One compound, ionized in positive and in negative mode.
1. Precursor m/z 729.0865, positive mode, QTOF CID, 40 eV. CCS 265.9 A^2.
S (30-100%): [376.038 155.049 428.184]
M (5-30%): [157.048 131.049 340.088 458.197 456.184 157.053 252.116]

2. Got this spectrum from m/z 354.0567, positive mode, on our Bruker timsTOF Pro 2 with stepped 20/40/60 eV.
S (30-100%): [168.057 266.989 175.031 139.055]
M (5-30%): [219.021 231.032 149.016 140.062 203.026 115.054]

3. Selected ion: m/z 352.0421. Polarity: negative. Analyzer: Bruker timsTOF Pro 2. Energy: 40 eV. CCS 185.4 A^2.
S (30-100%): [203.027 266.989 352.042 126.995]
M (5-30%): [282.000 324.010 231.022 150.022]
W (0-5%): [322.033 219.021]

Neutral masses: 353.0486 from 729.0865 as [2M+Na]+; 353.0494 from 354.0567 as [M+H]+; 353.0494 from 352.0421 as [M-H]-.
- What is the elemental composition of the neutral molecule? C16H16ClNO4S
- Can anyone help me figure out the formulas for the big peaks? from the [M+H]+ precursor, 266.989 C12H8ClO3S+; 203.026 C12H8ClO+; 175.031 C11H8Cl+; 140.062 C11H8+; 139.055 C11H7+
- Putative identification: 4-(2-chlorophenoxy)-N-(oxolan-3-yl)benzene-1-sulfonamide
- Which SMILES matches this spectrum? O=S(=O)(NC1CCOC1)c1ccc(Oc2ccccc2Cl)cc1
